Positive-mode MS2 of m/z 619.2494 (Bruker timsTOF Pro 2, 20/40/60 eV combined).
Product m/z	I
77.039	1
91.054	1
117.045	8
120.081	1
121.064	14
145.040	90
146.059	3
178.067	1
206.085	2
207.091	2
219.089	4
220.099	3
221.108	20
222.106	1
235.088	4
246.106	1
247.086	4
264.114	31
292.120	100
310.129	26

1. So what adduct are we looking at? [2M+H]+
2. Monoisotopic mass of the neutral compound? 309.1226
3. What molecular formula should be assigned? C16H15N5O2
4. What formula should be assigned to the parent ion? C32H31N10O4+
5. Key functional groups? amide, alcohol, benzene ring
6. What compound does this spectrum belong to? N-{[3-(hydroxymethyl)phenyl]methyl}-3-(1H-1,2,3,4-tetrazol-1-yl)benzamide
7. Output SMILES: c1ccc(C(=O)NCc2cccc(CO)c2)cc1-n1cnnn1
